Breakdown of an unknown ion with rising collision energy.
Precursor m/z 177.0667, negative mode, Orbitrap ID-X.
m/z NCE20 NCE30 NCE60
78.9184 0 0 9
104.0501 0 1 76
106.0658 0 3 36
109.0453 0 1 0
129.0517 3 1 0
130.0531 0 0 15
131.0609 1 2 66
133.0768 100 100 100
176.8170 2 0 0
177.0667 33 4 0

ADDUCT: [M-H]-
FORMULA: C9H10N2O2
SMILES: Nc1ncc2c(c1C(=O)O)CCC2
